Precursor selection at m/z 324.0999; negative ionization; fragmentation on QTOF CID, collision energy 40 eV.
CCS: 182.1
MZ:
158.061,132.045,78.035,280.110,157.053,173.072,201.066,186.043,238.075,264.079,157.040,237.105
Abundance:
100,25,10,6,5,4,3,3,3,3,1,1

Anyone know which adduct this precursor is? [M-H]-. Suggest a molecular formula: C17H15N3O4. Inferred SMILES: CC(NC(=O)c1ccc(C(=O)O)nc1)c1ccc2c(c1)CC(=O)N2. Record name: 5-{[1-(2-oxo-2,3-dihydro-1H-indol-5-yl)ethyl]carbamoyl}pyridine-2-carboxylic acid.
